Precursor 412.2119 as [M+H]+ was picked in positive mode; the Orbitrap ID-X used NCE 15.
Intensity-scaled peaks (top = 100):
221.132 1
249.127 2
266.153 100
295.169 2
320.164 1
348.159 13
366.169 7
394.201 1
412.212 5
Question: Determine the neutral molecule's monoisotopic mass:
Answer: 411.2046
Question: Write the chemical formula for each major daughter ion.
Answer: 366.169 C22H24NO4+, 348.159 C22H22NO3+, 266.153 C18H20NO+
Question: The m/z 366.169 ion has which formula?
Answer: C22H24NO4+
Question: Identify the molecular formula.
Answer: C24H29NO5
Question: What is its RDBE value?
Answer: 11
Question: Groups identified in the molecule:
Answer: carboxylic acid; ester; amide; benzene ring
Question: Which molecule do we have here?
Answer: Sacubitril
Question: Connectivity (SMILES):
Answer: CCOC(=O)C(C)CC(Cc1ccc(-c2ccccc2)cc1)NC(=O)CCC(=O)O
